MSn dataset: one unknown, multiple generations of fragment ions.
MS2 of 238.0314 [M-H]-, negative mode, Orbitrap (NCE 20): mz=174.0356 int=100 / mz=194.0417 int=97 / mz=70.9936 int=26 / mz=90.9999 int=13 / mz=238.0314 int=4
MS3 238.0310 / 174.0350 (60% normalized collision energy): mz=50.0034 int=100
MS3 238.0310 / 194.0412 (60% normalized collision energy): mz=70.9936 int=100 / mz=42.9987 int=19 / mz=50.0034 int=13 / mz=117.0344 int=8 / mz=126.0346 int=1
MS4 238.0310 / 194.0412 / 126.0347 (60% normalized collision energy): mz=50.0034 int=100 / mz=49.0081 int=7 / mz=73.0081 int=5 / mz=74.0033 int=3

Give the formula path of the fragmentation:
C11H6F2NO3-, minus CHFO2 gives C10H5FNO-
C11H6F2NO3-, minus CO2 gives C10H6F2NO-, minus CH2F2O gives C9H4N-
Question: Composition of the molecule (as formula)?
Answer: C11H7F2NO3
Question: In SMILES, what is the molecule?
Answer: O=C(O)c1oc(-c2ccccc2)nc1C(F)F
